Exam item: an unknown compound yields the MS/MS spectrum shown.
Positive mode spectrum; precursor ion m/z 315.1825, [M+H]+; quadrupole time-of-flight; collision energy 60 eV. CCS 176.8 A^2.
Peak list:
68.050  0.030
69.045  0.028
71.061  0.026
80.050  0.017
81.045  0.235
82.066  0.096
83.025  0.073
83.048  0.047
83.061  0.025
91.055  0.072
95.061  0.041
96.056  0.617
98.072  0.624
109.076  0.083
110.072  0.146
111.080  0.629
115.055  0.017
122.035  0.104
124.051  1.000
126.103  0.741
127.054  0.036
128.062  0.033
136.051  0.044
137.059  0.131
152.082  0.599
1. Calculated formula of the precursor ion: C17H23N4O2+
2. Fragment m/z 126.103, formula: C6H12N3+
3. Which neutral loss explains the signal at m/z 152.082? C10H13NO
4. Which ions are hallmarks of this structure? 91.055 = benzyl/tropylium
5. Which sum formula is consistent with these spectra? C17H22N4O2
6. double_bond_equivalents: 9
7. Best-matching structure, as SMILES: CCc1cc(NC(=O)NC2CCOC2c2ccccc2)n(C)n1
